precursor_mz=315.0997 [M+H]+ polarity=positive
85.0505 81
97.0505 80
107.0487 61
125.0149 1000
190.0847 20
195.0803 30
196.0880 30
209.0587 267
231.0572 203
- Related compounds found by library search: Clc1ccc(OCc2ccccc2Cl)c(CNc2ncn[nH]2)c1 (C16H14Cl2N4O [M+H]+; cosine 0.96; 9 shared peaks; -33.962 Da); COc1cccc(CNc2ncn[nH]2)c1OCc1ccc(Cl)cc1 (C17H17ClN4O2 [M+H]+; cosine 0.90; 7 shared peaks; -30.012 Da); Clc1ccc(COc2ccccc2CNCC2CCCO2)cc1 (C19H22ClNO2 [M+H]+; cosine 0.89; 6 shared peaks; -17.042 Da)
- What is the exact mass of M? 314.0934
- Formulas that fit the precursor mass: C13H21ClF2O2S (+1.7 ppm), C16H15ClN4O (-3.2 ppm), C13H18N2O5S (-3.9 ppm), C9H14F4N6S (-4.0 ppm); 32 CHNOPSFCl formulas within 5 ppm
- Neutral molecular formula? C16H15ClN4O
- Peak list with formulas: 231.0572 C14H12ClO+, 195.0803 C14H11O+, 125.0149 C7H6Cl+, 107.0487 C7H7O+, 97.0505 C3H5N4+, 85.0505 C2H5N4+
- Report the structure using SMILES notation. Clc1cccc(COc2ccccc2CNc2ncn[nH]2)c1
- MS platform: Orbitrap ID-X
- Energy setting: NCE 30%
